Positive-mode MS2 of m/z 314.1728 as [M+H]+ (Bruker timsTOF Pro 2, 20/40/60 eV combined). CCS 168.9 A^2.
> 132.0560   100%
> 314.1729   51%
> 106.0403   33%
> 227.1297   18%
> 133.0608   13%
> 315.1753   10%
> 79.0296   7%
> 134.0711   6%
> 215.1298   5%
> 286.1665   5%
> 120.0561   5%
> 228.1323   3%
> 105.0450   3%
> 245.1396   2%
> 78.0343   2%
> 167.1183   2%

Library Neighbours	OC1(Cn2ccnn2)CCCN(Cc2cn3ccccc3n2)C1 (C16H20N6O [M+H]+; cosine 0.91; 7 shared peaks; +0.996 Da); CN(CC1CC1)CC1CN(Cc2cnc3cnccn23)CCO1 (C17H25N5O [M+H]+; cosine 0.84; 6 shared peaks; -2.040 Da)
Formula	C15H19N7O
Fragments	227.1297 C13H15N4+, 134.0711 C7H8N3+, 132.0560 C7H6N3+, 106.0403 C5H4N3+, 79.0296 C4H3N2+
Smiles	c1(CN2CCCC(O)(Cn3ccnn3)C2)cn2cccnc2n1
